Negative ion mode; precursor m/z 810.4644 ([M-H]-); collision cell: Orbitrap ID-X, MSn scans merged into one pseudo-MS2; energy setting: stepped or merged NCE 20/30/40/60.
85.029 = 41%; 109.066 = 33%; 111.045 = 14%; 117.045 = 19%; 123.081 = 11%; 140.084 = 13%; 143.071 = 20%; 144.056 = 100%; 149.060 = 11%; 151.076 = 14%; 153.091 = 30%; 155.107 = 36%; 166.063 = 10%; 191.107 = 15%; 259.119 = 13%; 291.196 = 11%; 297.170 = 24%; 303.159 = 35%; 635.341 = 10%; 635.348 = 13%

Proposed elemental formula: C43H65N5O10. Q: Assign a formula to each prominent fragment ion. 259.119 C13H15N4O2-, 144.056 C8H6N3-, 143.071 C7H11O3-, 123.081 C8H11O-, 117.045 C7H5N2-, 111.045 C6H7O2-, 109.066 C7H9O-, 85.029 C4H5O2-. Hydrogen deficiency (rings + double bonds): 14. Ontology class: Organic oxygen compounds > Organooxygen compounds > Carbohydrates and carbohydrate conjugates. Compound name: Telithromycin. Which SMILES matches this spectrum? CCC1OC(=O)C(C)C(=O)C(C)C(OC2OC(C)CC(N(C)C)C2O)C(C)(OC)CC(C)C(=O)C(C)C2N(CCCCn3cnc(-c4cccnc4)c3)C(=O)OC12C.
